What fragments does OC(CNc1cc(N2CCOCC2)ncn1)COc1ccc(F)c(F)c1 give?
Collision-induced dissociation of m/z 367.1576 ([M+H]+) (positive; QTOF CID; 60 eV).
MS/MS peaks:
109.0640:15 122.0720:21 123.0734:16 135.0699:15 136.0860:64[C7H10N3+] 137.0826:71[C6H9N4+] 148.0859:14[C8H10N3+] 149.0829:73 163.0985:100 165.0888:31 175.0983:13[C9H11N4+] 179.0949:16 192.1139:20 193.1094:67 205.1091:35 221.1402:64[C11H17N4O+]
Ion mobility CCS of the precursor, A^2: 191.9
